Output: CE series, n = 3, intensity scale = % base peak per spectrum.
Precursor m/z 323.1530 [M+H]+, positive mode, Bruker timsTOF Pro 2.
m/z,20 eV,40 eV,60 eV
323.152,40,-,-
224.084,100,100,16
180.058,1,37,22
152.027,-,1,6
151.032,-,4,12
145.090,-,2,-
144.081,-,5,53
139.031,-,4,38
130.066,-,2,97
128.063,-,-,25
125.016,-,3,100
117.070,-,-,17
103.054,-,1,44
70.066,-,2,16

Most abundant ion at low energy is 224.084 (C12H15ClNO+); at high energy it is 125.016 (C7H6Cl+).
{"fragments": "224.084 C12H15ClNO+, 180.058 C10H11ClN+, 151.032 C9H8Cl+, 144.081 C10H10N+, 139.031 C8H8Cl+, 130.066 C9H8N+, 128.063 C10H8+, 125.016 C7H6Cl+", "formula": "C17H23ClN2O2", "smiles": "CC(C(=O)N1CCCC1)N1CCOC(c2ccccc2Cl)C1"}
